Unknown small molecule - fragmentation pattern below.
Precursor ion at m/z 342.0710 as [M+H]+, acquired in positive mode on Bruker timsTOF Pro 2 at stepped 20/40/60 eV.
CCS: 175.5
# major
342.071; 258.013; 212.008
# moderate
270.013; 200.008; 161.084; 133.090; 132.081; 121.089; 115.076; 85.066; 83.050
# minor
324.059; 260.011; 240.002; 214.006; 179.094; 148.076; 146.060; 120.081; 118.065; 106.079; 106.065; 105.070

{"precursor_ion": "C15H21BrNO3+", "formula": "C15H20BrNO3", "smiles": "Cc1cc(NC(=O)COCC2CCOC2)cc(C)c1Br"}
